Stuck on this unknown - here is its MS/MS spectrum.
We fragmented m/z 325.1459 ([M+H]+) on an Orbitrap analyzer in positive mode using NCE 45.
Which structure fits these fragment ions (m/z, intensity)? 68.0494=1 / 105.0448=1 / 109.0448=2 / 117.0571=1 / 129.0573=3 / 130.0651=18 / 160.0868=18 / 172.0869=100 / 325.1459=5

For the [M+H]+ case the neutral comes to 325.1459 - 1.0073 = 324.1386 Da.
Neutral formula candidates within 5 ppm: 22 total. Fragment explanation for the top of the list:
C18H17FN4O 0.0 ppm, 100%
C8H15F3N10O +1.2 ppm, 100%
C15H18F2N4O2 -3.6 ppm, 100%
C11H14F2N10 +4.7 ppm, 100%
The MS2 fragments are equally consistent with C18H17FN4O and with C11H14F2N10; C18H17FN4O is the formula (0.0 ppm, RDBE 12).
Peak-by-peak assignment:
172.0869 C10H10N3+, loss of C8H8FNO
160.0868 C9H10N3+, loss of C9H8FNO
130.0651 C9H8N+, loss of C9H10FN3O
Portions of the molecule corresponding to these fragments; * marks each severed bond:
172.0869 *Cc1cc(-c2ccccn2)nn1C
160.0868 *c1cc(-c2ccccn2)nn1C
Structure: Cn1nc(-c2ccccn2)cc1CNC(=O)Cc1ccc(F)cc1 (C18H17FN4O).
